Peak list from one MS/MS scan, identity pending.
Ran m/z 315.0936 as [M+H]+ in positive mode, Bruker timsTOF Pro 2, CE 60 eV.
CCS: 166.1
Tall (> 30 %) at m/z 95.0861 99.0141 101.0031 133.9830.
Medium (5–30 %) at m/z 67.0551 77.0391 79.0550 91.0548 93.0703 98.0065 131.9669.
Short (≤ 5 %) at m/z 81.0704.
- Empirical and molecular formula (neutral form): C14H19ClN2O2S
- Canonical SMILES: O=C(Nc1ccsc1Cl)NC1CCCC12CCOCC2
- Proposed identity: 3-(2-chlorothiophen-3-yl)-1-{8-oxaspiro[4.5]decan-1-yl}urea
